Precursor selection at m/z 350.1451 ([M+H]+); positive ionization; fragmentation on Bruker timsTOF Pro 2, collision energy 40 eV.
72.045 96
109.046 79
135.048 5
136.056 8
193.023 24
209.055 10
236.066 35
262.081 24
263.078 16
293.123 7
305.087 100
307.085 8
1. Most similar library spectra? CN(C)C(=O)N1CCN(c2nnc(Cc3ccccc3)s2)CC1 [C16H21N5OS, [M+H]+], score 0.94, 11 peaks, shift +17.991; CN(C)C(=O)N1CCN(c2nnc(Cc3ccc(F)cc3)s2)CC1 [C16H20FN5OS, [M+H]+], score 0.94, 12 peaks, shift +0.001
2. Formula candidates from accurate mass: C16H20FN5OS (+1.6 ppm), C12H26ClF2N3O2S (-6.9 ppm), C20H22ClF2N (-8.8 ppm); 61 CHNOPSFCl formulas within 10 ppm
3. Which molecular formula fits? C16H20FN5OS
4. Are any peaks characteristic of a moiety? 109.046 = fluorobenzyl
5. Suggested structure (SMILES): CN(C)C(=O)N1CCN(c2nnc(Cc3ccccc3F)s2)CC1
6. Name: 4-{5-[(2-fluorophenyl)methyl]-1,3,4-thiadiazol-2-yl}-N,N-dimethylpiperazine-1-carboxamide
